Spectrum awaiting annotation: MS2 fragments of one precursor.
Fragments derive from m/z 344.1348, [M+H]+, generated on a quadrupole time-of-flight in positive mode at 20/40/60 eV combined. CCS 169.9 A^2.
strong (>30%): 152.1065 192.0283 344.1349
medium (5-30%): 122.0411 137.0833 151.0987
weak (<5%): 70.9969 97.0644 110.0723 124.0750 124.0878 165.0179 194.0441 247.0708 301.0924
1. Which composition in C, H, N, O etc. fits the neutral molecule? C17H18FN5S
2. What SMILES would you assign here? CCc1nnc2n1CCN(Cc1csc(-c3ccccc3F)n1)C2
